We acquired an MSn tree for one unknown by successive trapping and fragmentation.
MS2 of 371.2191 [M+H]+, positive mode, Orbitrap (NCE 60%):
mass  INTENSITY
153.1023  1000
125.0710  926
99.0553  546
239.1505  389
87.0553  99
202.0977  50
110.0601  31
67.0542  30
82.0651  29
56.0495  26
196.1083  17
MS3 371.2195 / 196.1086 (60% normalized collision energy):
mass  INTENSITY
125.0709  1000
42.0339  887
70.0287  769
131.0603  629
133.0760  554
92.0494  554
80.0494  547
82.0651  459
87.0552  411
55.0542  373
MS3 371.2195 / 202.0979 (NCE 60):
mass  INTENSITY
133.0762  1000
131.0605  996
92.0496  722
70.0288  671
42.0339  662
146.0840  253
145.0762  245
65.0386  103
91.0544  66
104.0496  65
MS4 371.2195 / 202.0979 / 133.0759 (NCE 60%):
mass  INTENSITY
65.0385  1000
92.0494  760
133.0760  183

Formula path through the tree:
C19H27N6O2+, minus C10H13N3 gives C9H14N3O2+
C19H27N6O2+, minus C8H15N3O gives C11H12N3O+, minus C3H3NO gives C8H9N2+
FORMULA: C19H26N6O2
SMILES: Cc1nc2ccccc2n1CCNC(=O)N1CCC(N2CCNC2=O)CC1
